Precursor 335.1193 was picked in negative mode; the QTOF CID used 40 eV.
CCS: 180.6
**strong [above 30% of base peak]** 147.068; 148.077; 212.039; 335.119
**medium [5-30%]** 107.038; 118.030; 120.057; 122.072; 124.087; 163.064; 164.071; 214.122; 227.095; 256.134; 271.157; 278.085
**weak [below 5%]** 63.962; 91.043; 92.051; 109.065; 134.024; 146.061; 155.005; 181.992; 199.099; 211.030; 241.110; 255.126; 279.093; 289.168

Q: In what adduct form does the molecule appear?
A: [M-H]-
Q: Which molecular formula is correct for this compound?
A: C15H20N4O3S
Q: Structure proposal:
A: CCC(=O)Nc1ccc(S(=O)(=O)Nc2c(C)c(C)nn2C)cc1
